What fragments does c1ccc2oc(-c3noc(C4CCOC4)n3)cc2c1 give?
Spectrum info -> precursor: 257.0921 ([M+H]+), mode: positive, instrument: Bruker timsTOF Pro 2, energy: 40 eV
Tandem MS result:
Tall (> 30 %):
185.0355
Medium (5–30 %):
227.0821,157.0402,156.0823,129.0446,160.0399,115.0547,129.0728,132.0452,182.0573,141.0711
Short (≤ 5 %):
184.0784,171.0906,171.0532,127.0550,199.0863,168.0771,104.0496,181.0755,157.0637
